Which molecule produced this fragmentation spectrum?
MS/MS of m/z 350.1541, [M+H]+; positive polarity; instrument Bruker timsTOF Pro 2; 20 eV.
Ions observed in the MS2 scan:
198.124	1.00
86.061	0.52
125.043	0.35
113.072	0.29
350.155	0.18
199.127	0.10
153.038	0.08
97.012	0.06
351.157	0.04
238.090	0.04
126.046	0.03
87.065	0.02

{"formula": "C17H23N3O3S", "smiles": "CC(Cc1cccs1)C(=O)N1CCOCC1c1nnc(C(C)C)o1"}
